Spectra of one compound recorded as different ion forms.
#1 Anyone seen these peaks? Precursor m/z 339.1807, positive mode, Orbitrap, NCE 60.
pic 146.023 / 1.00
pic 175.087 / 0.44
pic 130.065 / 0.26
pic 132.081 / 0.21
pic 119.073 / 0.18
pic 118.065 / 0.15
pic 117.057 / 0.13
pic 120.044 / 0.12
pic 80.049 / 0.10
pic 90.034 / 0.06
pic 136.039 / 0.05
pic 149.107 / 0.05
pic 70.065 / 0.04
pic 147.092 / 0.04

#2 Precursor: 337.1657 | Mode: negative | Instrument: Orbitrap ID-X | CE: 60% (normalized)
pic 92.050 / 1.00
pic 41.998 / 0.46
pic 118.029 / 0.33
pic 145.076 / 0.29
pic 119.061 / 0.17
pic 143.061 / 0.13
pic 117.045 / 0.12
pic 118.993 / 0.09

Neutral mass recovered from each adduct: 338.1734 from 339.1807 as [M+H]+, 338.1730 from 337.1657 as [M-H]-.
Formula: C19H22N4O2
Fragments: from the [M-H]- precursor, 145.076 C9H9N2-, 119.061 C7H7N2-, 118.029 C7H4NO-, 92.050 C6H6N-, 41.998 CNO-
Smiles: CCNC(=O)c1ccc(NC(=O)N2CCCC2c2cccnc2)cc1
